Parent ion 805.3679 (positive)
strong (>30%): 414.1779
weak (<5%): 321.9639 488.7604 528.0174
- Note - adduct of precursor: [2M+Na]+
- MolecularFormula: C23H25N3O3
- Instrument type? Bruker timsTOF Pro 2
- Which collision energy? 40 eV
- CCS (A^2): 286.9
